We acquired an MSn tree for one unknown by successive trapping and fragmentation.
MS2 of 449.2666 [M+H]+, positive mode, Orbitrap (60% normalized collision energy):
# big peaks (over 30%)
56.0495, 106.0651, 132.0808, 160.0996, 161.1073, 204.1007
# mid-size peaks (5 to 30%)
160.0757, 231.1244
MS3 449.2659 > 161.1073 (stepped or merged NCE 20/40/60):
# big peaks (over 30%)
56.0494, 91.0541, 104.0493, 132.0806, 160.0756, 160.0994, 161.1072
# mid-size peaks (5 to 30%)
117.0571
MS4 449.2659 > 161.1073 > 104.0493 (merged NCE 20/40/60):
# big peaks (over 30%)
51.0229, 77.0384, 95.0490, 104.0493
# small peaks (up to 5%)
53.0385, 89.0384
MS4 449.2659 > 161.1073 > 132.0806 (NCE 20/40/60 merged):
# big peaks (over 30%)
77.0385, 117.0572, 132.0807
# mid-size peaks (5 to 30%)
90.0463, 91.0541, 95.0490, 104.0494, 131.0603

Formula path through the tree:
C25H33N6O2+ -(C15H20N4O2)-> C10H13N2+ -(C3H7N)-> C7H6N+
C25H33N6O2+ -(C15H20N4O2)-> C10H13N2+ -(CH3N)-> C9H10N+
{"formula": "C25H32N6O2", "smiles": "Cc1cc(C)nc(-n2nc(C(C)(C)C)cc2OCC(=O)N2CCN(c3ccccc3)CC2)n1"}
